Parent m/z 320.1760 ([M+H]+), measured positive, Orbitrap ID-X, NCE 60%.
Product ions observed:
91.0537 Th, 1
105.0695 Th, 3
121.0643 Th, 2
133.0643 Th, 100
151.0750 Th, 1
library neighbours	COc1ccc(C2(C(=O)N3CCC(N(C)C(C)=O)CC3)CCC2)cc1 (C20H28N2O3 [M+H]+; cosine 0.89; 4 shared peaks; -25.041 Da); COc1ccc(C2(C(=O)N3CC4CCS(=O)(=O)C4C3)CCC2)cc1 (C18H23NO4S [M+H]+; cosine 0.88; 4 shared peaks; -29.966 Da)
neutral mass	319.1685
formula	C20H21N3O
groups	tertiary amine; benzene ring; imidazole
smiles	Cc1nc2ccccc2n1C1CN(Cc2ccc3c(c2)CCO3)C1
